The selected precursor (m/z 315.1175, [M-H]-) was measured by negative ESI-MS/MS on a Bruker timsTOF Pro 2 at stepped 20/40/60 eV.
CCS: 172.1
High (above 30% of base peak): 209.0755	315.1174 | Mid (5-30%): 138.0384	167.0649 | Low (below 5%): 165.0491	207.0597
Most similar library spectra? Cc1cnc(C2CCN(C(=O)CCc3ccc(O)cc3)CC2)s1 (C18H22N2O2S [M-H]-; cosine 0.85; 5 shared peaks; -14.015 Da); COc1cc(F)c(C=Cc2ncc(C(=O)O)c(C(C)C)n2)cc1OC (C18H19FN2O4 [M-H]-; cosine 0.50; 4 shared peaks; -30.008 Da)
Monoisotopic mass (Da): 316.1245
What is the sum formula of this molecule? C17H20N2O2S
Translate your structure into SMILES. Oc1ccc(CCC(=O)N2CCC(c3nccs3)CC2)cc1
